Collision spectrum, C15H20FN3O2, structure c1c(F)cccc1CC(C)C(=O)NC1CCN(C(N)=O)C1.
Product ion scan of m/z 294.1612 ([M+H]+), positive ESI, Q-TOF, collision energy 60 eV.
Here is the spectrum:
peak_mz;Relative intensity;assignment
109.0451;999;C7H6F+
83.0292;80;
167.0822;65;C8H11N2O2+
70.0652;40;C4H8N+
85.0392;27;C3H5N2O+
